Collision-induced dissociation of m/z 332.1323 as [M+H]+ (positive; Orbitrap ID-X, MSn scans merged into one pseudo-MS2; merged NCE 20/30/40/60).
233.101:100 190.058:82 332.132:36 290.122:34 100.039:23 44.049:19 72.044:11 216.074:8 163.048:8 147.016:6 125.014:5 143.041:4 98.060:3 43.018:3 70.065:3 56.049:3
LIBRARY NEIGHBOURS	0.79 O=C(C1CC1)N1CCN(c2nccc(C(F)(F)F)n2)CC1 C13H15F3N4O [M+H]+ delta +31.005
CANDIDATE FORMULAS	C13H16F3N5O2 (-1.8 ppm), C9H22ClN5O6 (-2.5 ppm), C14H20F2N3O2P (-3.3 ppm); 24 CHNOPSFCl formulas within 5 ppm
FORMULA	C13H16F3N5O2
RDBE	7
GROUPS	amide; piperazine; pyrimidine; trifluoromethyl
SMILES	CC(=O)NCC(=O)N1CCN(c2cc(C(F)(F)F)ncn2)CC1
